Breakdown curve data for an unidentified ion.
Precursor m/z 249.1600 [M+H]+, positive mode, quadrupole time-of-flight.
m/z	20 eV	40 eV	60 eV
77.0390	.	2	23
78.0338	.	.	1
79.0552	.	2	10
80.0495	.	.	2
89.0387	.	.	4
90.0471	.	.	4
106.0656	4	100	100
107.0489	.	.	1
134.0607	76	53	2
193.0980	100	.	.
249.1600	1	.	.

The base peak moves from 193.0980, C10H13N2O2+, at the lowest energy to 106.0656, C7H8N+, at the highest.
Q: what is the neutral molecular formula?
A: C14H20N2O2
Q: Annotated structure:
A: CC1(C)CC(NCc2ccc(C(N)=O)cc2)CO1
